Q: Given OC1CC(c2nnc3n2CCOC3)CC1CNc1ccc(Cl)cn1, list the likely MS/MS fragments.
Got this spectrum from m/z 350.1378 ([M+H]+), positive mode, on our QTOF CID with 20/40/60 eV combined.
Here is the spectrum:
abundant [over 30%]: [204.1139 [C11H14N3O+], 332.1288 [C16H19ClN5O+], 350.1384 [C16H21ClN5O2+]]
less abundant [5 to 30%]: [106.0659, 141.0224 [C6H6ClN2+], 160.0879]
low abundance [up to 5%]: [77.0389 [C6H5+], 79.0547 [C6H7+], 111.9952 [C5H3ClN+], 126.0669 [C5H8N3O+], 192.1141, 222.1251]
